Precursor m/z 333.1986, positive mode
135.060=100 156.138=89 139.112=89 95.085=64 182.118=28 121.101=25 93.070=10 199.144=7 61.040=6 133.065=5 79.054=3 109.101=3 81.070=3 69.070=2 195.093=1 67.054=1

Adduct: [M+H]+
Formula: C19H25FN2O2
Precursor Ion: C19H26FN2O2+
Groups: urea, benzene ring, aryl fluoride
Smiles: O=C(NC1CCc2c(F)cccc21)NC1CCCC12CCOCC2
Instrument: Orbitrap ID-X
Collision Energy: 30% (normalized)
